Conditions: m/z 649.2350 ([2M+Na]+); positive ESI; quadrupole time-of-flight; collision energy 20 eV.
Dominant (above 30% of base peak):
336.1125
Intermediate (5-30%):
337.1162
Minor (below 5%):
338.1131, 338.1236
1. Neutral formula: C17H16FN3O2
